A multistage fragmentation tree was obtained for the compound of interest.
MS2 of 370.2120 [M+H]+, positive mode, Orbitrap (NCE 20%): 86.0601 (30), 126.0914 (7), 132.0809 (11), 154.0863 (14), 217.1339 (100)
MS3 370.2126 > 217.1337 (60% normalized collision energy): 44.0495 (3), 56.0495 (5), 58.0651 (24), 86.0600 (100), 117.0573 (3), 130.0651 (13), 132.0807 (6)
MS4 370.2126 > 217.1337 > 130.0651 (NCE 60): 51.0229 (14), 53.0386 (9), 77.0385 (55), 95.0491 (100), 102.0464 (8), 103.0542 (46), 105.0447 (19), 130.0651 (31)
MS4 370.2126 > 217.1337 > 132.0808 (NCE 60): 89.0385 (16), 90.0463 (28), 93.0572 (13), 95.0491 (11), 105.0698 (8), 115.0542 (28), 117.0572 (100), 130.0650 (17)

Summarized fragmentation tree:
C21H28N3O3+ -(C8H11NO2)-> C13H17N2O+ -(C4H9NO)-> C9H8N+
C21H28N3O3+ -(C8H11NO2)-> C13H17N2O+ -(C4H7NO)-> C9H10N+
1. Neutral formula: C21H27N3O3
2. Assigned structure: CC(NC(=O)C1CCC1)C(=O)N1CCOCC1Cc1c[nH]c2ccccc12
